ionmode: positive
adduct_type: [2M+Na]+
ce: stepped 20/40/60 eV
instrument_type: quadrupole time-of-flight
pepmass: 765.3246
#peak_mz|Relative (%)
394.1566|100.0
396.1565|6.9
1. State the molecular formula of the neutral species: C20H25N3O2S
2. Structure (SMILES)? O=C(c1cccn1Cc1cccs1)N1CCC(N2CCCCC2=O)CC1
